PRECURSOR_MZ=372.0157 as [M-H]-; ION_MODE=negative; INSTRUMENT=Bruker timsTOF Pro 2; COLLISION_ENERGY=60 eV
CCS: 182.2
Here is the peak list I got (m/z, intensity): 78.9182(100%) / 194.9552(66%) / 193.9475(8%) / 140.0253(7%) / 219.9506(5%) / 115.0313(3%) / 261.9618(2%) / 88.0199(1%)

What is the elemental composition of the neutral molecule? C17H13BrFN3O. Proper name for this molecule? 5-bromo-N-[(1R,2S)-2-(4-fluorophenyl)cyclopropyl]-1H-pyrrolo[2,3-b]pyridine-3-carboxamide. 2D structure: O=C(NC1CC1c1ccc(F)cc1)c1c[nH]c2ncc(Br)cc12.
